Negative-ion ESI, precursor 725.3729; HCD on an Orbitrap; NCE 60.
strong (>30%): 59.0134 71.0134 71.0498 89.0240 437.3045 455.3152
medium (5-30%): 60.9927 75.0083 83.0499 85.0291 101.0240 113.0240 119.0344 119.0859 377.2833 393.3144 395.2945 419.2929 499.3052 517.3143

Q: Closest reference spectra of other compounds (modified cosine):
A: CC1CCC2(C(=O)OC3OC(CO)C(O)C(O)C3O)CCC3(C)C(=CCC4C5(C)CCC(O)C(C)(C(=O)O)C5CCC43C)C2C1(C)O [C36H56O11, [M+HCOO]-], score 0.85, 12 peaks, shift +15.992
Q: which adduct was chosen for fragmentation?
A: [M+HCOO]-
Q: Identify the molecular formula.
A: C36H56O12
Q: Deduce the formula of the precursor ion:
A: C37H57O14-
Q: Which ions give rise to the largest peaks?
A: 437.3045 C29H41O3-, 71.0498 C4H7O-, 59.0134 C2H3O2-
Q: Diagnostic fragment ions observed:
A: 113.0240 = hexuronic-acid or hexose ring fragment; 59.0134 = acetate or sugar cross-ring ion
Q: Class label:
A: Prenol lipids / Terpene glycosides
Q: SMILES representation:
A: O(C(=O)C12CCC(C)C(C)(O)C1C1=CCC3C4(C)CC(O)C(O)C(C)(C(=O)O)C4CCC3(C)C1(C)CC2)C1OC(CO)C(O)C(O)C1O
Q: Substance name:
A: Suavissimoside R1
